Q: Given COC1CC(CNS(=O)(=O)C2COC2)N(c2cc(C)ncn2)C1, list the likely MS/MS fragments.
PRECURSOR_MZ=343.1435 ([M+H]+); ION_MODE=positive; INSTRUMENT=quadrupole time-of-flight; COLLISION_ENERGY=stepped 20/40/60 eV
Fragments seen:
TALL (30-100%): 343.1441 [C14H23N4O4S+] | MEDIUM (5-30%): 134.0720 [C7H8N3+], 160.0877 [C9H10N3+], 174.1035 [C10H12N3+], 206.1298 [C11H16N3O+], 311.1183 [C13H19N4O3S+] | SHORT (0-5%): 80.0496 [C5H6N+], 93.0450 [C5H5N2+], 122.0722 [C6H8N3+], 133.0764 [C8H9N2+], 148.0878 [C8H10N3+], 159.0794, 162.1032 [C9H12N3+], 166.0982 [C8H12N3O+], 192.1140 [C10H14N3O+], 313.1345 [C13H21N4O3S+]
CCS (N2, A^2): 175.7
